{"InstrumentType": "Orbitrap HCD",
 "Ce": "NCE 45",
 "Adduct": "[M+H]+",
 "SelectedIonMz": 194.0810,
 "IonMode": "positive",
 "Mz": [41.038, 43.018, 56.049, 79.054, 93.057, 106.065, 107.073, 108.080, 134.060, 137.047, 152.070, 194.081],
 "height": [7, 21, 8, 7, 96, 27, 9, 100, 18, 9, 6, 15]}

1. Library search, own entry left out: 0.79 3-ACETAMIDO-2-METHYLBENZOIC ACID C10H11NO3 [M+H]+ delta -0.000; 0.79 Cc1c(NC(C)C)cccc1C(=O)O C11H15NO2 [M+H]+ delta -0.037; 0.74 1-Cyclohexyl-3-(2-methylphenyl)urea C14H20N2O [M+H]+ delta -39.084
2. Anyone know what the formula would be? C10H11NO3
3. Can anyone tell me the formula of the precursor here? C10H12NO3+
4. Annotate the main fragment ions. 134.060 C8H8NO+; 108.080 C7H10N+; 106.065 C7H8N+; 93.057 C6H7N+; 43.018 C2H3O+
5. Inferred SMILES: CC(=O)N(C)c1ccc(C(=O)O)cc1
